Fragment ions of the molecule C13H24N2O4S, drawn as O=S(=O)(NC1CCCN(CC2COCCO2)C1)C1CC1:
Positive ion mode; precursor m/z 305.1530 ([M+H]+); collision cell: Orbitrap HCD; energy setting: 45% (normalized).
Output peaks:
{pk 44.0495 7 C2H6N+; pk 45.0335 4 C2H5O+; pk 57.0334 7 C3H5O+; pk 70.0650 5 C4H8N+; pk 84.0807 14 C5H10N+; pk 96.0807 8 C6H10N+; pk 98.0963 100 C6H12N+; pk 99.0440 5 C5H7O2+; pk 110.0964 3 C7H12N+; pk 111.0916 5 C6H11N2+; pk 122.0964 5 C8H12N+; pk 137.1073 4 C8H13N2+; pk 184.1332 75 C10H18NO2+; pk 217.1005 31 C9H17N2O2S+; pk 243.1160 3 C11H19N2O2S+; pk 305.1529 8 C13H25N2O4S+}
